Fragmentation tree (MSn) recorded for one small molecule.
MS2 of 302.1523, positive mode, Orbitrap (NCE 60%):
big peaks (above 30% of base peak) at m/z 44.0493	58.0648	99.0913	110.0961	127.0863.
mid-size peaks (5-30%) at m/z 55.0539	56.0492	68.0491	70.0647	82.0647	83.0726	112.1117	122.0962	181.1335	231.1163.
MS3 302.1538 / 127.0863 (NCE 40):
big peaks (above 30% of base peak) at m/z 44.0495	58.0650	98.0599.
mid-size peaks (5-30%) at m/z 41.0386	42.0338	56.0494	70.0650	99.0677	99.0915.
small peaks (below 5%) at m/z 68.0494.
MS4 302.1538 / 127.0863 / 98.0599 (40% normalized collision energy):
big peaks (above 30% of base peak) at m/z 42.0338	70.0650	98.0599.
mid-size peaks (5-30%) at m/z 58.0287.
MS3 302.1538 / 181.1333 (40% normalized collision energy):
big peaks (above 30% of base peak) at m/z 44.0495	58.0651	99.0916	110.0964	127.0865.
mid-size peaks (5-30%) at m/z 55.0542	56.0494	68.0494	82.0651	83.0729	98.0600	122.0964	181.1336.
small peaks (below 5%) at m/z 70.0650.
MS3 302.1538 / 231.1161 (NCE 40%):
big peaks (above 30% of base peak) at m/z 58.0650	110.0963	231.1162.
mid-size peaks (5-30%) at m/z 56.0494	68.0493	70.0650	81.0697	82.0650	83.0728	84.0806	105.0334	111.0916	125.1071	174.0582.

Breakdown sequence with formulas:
C13H24N3O3S+, minus C7H13NO2S gives C6H11N2O+, minus CH3N gives C5H8NO+
C13H24N3O3S+, minus C3H7NO2S gives C10H17N2O+
C13H24N3O3S+, minus C3H5NO gives C10H19N2O2S+
Adduct	[M+H]+
Formula	C13H23N3O3S
Smiles	CN1CCC(N2CCC(NS(=O)(=O)C3CC3)CC2)C1=O
